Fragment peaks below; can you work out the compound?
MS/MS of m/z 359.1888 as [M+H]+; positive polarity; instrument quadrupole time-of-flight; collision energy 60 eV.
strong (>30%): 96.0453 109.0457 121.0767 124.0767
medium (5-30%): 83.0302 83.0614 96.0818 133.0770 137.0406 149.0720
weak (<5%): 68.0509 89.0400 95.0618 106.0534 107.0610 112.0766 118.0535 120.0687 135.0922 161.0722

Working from [M+H]+: M = 359.1888 - 1.0073 = 358.1815 Da.
59 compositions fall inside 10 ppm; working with C19H23FN4O2 (+2.8 ppm; RDBE 10).
Identify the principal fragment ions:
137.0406 C8H6FO+, loss of C11H18N4O
112.0766 C6H10NO+, loss of C13H14FN3O
109.0457 C7H6F+, loss of C12H18N4O2; fluorobenzyl
96.0818 C6H10N+, loss of C13H14FN3O2
83.0614 C4H7N2+, loss of C15H17FN2O2
Structural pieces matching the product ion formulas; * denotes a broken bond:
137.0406 *C(=O)c1cc(F)ccc1C
112.0766 *C1CC(=O)N(CC)C1*
109.0457 *c1cc(F)ccc1C
83.0614 *c1nccn1C
Compound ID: N-{[(2R,3S)-1-ethyl-2-(1-methyl-1H-imidazol-2-yl)-5-oxopyrrolidin-3-yl]methyl}-5-fluoro-2-methylbenzamide; molecular formula C19H23FN4O2; SMILES CCN1C(=O)CC(CNC(=O)c2cc(F)ccc2C)C1c1nccn1C
Closely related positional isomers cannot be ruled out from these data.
